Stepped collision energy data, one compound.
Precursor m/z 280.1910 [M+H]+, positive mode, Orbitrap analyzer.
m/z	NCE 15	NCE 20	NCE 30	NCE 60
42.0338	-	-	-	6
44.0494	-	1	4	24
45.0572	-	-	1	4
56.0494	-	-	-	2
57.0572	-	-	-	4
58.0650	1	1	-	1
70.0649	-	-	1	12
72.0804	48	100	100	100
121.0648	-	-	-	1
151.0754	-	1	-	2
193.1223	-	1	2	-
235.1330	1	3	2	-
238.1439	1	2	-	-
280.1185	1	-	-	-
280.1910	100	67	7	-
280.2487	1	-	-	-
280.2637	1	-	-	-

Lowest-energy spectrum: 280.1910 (C16H26NO3+) on top. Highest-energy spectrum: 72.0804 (C4H10N+) on top.
FRAGMENTS	72.0804 C4H10N+; 70.0649 C4H8N+; 44.0494 C2H6N+
FORMULA	C16H25NO3
CLASS	Monoterpenoids
NAME	Moxisylyte
SMILES	C(C)(C)c1cc(OC(C)=O)c(C)cc1OCCN(C)C
